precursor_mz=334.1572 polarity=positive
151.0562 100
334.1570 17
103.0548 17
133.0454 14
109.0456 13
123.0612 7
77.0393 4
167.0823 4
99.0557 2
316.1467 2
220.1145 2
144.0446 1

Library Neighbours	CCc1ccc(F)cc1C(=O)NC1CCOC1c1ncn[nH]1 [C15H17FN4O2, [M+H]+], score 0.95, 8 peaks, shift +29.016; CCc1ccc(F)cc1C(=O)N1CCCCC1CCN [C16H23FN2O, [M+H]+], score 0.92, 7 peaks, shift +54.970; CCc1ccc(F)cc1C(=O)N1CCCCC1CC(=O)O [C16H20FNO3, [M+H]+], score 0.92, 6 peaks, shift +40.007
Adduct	[M+H]+
Candidate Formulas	C17H20FN3O3 (+3.2 ppm), C10H23N9S2 (-5.6 ppm), C20H19N3O2 (+6.6 ppm); 48 CHNOPSFCl formulas within 10 ppm
Formula	C17H20FN3O3
Diagnostic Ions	109.0456 = fluorobenzyl
Rdbe	9
Smiles	CCc1ccc(F)cc1C(=O)NC1COCC1Oc1cnn(C)c1
Instrument	Bruker timsTOF Pro 2
Collision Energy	stepped 20/40/60 eV
Ccs	177.4
